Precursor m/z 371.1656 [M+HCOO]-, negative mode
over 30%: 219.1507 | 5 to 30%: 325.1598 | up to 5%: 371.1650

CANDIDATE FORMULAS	C14H31O4PS (-2.1 ppm), C16H26N2O3S (+3.0 ppm), C13H25ClF2N4O (-3.4 ppm), C17H19FN6 (+5.7 ppm), C10H27N6O2PS (+6.2 ppm); 37 CHNOPSFCl formulas within 10 ppm
FORMULA	C16H26N2O3S
SMILES	N(CCS(C)(=O)=O)C(=O)NC(CC(C)C)c1ccccc1C
NAME	3-(2-methanesulfonylethyl)-1-[3-methyl-1-(2-methylphenyl)butyl]urea
INSTRUMENT	Bruker timsTOF Pro 2
COLLISION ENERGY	20 eV
CCS	189.9
